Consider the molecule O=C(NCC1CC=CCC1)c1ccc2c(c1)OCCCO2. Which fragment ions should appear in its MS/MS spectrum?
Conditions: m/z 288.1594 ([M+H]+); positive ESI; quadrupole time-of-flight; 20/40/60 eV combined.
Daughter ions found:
**strong (> 30 %)** 288.160 [C17H22NO3+] 177.055 [C10H9O3+]
**medium (5–30 %)** 151.076 [C9H11O2+] 149.024 [C8H5O3+] 121.029 [C7H5O2+] 95.086 [C7H11+] 93.070 [C7H9+]
**weak (≤ 5 %)** 194.082 [C10H12NO3+] 137.024 [C7H5O3+] 109.029 [C6H5O2+] 107.013 [C6H3O2+] 95.049 [C6H7O+] 93.034 [C6H5O+] 91.054 [C7H7+] 77.039 [C6H5+] 67.054 [C5H7+]
CCS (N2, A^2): 171.8
